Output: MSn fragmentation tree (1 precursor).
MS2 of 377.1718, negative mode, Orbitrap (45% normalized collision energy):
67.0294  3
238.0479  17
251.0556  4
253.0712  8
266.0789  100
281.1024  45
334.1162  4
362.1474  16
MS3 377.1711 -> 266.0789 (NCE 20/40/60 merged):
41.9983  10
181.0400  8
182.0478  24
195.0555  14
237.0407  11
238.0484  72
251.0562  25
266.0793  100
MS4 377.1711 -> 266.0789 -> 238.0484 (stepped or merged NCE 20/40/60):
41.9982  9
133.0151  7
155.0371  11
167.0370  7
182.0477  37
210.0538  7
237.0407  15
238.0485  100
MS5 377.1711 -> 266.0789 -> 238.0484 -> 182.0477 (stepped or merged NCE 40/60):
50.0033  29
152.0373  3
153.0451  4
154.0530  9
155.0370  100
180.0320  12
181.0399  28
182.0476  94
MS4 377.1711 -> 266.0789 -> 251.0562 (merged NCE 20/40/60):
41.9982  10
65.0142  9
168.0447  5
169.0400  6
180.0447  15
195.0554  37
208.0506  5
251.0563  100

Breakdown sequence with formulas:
C20H21N6O2- -(C6H11N2)-> C14H10N4O2- -(C2H4)-> C12H6N4O2- -(CN2O)-> C11H6N2O-
C20H21N6O2- -(C6H11N2)-> C14H10N4O2- -(CH3)-> C13H7N4O2-
{"adduct": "[M-H]-", "formula": "C20H22N6O2", "smiles": "CCn1nccc1C(=O)Nc1cc(-c2cc3c(OC)cccc3n2CC)[nH]n1", "name": "1-ethyl-N-[3-(1-ethyl-4-methoxy-1H-indol-2-yl)-1H-pyrazol-5-yl]-1H-pyrazole-5-carboxamide"}
